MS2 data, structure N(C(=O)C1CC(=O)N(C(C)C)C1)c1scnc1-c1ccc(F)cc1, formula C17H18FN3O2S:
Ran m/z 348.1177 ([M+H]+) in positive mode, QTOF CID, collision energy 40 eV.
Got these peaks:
<pre>
1) 72.0818;37 [C4H10N+]
2) 84.0450;31 [C4H6NO+]
3) 168.0287;73
4) 195.0392;198 [C9H8FN2S+]
5) 217.0238;34 [C11H6FN2S+]
6) 221.0185;45 [C10H6FN2OS+]
7) 231.0392;44 [C12H8FN2S+]
8) 249.0501;1000 [C12H10FN2OS+]
9) 277.0451;243 [C13H10FN2O2S+]
10) 289.0453;49 [C14H10FN2O2S+]
</pre>
